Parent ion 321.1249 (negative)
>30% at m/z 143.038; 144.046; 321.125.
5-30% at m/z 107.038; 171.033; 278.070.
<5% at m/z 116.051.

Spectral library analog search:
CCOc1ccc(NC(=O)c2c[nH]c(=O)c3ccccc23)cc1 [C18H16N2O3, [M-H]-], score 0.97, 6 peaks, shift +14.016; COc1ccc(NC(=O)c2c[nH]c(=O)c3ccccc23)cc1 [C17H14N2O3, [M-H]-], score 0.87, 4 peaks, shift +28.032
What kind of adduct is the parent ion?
[M-H]-
Exact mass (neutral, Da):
322.1317
Candidate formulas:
C19H18N2O3 (+1.3 ppm), C12H15FN8O2 (+6.1 ppm), C15H14N8O (+9.7 ppm); 48 CHNOPSFCl formulas within 10 ppm
From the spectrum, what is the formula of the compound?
C19H18N2O3
Best-matching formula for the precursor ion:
C19H17N2O3-
Unsaturation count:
12
Substance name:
1-oxo-N-(4-propoxyphenyl)-1,2-dihydroisoquinoline-4-carboxamide
Connectivity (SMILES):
O=C(Nc1ccc(OCCC)cc1)c1c[nH]c(=O)c2ccccc12
Instrument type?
Bruker timsTOF Pro 2
Which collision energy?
20/40/60 eV combined
CCS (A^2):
187.6
